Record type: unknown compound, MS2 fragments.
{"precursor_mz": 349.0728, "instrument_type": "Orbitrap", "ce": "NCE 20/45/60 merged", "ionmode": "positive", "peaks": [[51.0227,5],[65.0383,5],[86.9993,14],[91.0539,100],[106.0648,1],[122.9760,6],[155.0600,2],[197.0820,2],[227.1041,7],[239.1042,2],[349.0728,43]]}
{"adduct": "[M+H]+", "formula": "C15H14Cl2N6", "groups": "aniline nitrogen, benzene ring, pyrimidine", "smiles": "ClC1(Cl)CC1CNc1ncnc2c1nnn2Cc1ccccc1"}
